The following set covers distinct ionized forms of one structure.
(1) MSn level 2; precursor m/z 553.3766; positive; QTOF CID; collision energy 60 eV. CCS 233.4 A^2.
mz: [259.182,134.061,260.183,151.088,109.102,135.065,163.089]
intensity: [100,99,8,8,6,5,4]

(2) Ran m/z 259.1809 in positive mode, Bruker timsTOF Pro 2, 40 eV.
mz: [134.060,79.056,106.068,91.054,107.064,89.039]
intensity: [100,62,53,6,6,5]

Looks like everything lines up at 276.1847 from 553.3766 as [2M+H]+, 276.1842 from 259.1809 as [M+H-H2O]+ neutral.
Predicted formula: C16H24N2O2
MS2 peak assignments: from the [2M+H]+ precursor, 259.182 C16H23N2O+; 163.089 C9H11N2O+; 151.088 C8H11N2O+; 134.061 C8H8NO+; 109.102 C8H13+
Structure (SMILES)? NC(=O)c1cccc(CNCC2(O)CCCCCC2)c1
